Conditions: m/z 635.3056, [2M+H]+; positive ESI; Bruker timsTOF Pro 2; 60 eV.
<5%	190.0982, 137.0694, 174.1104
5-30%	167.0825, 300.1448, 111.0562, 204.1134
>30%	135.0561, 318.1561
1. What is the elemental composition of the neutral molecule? C15H19N5O3
2. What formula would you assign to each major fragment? 318.1561 C15H20N5O3+; 204.1134 C11H14N3O+; 190.0982 C10H12N3O+; 167.0825 C8H11N2O2+; 137.0694 C7H9N2O+; 135.0561 C7H7N2O+; 111.0562 C5H7N2O+
3. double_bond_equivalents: 9
4. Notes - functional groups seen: amide, pyrazole
5. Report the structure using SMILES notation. Cn1cc(OC2COCC2NC(=O)c2cc3n(n2)CCC3)cn1
6. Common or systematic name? N-[(3S,4S)-4-[(1-methyl-1H-pyrazol-4-yl)oxy]oxolan-3-yl]-4H,5H,6H-pyrrolo[1,2-b]pyrazole-2-carboxamide
